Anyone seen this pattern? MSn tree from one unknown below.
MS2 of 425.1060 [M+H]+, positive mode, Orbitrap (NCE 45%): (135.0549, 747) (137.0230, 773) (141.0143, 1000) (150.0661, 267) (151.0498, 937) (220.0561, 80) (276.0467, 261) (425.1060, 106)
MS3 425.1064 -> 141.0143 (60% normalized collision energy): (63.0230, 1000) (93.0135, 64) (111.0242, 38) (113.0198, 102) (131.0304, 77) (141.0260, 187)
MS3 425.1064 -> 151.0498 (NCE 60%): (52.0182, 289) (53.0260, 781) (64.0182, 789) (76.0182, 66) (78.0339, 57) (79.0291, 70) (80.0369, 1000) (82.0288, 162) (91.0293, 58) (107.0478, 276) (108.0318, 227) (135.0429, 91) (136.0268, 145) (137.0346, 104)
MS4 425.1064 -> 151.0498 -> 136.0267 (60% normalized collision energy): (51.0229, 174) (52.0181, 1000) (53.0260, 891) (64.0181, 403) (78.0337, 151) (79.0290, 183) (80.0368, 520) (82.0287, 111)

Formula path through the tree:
C21H15F2N4O4+ -(C14H12N4O3)-> C7H3F2O+
Which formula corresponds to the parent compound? C21H14F2N4O4. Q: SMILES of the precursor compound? Oc1cc(NC(=O)c2cc(F)cc(F)c2)ccc1-c1nc(-c2ccc(OC)nc2)no1.
